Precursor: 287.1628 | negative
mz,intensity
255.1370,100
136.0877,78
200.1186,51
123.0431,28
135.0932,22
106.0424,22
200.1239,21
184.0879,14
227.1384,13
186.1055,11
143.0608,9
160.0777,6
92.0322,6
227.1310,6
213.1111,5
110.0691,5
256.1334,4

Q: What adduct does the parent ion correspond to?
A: [M-H]-
Q: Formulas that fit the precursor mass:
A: C14H20N6O (+0.8 ppm), C14H28N2S2 (+2.4 ppm), C16H26F2S (-7.8 ppm), C18H24O3 (-8.6 ppm); 14 CHNOPSFCl formulas within 10 ppm
Q: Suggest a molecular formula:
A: C14H20N6O
Q: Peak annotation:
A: 255.1370 C13H15N6-, 200.1186 C12H14N3-, 136.0877 C7H10N3-
Q: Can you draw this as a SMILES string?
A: CCc1nc(C)cc(N2CC(OC)C(c3c[nH]nn3)C2)n1
Q: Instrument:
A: Bruker timsTOF Pro 2
Q: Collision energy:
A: 40 eV
Q: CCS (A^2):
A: 180.0
